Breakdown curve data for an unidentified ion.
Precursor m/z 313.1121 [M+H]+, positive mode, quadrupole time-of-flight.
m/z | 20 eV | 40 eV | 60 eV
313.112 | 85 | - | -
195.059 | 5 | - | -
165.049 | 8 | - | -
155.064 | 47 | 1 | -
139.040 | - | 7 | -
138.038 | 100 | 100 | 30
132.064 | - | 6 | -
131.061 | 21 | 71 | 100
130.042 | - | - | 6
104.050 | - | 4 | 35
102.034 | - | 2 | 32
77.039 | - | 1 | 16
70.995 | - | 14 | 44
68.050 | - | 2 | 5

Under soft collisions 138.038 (C7H8NS+) leads; under hard collisions 131.061 (C8H7N2+) leads.
Propose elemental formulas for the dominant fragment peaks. 155.064 C7H11N2S+; 138.038 C7H8NS+; 131.061 C8H7N2+; 104.050 C7H6N+; 102.034 C7H4N+; 77.039 C6H5+
Predicted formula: C16H16N4OS
Elucidated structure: N#Cc1ccc(NCC(=O)NCc2csc(C3CC3)n2)cc1
